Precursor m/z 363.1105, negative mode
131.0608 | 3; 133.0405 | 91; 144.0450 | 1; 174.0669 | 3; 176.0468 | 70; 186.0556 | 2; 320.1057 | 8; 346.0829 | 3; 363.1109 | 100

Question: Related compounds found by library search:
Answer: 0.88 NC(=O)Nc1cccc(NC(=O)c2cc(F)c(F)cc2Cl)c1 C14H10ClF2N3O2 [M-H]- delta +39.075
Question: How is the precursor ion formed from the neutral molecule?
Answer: [M-H]-
Question: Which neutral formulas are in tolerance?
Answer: C19H16N4O4 (+1.7 ppm), C14H24F4O2S2 (+6.6 ppm), C21H20ClF3 (-7.7 ppm); 111 CHNOPSFCl formulas within 10 ppm
Question: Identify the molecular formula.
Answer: C19H16N4O4
Question: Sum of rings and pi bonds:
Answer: 14
Question: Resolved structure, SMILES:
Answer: NC(=O)Nc1cccc(NC(=O)c2cc(-c3ccc4c(c3)CCO4)no2)c1
Question: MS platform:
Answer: Bruker timsTOF Pro 2
Question: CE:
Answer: stepped 20/40/60 eV
Question: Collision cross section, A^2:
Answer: 198.3
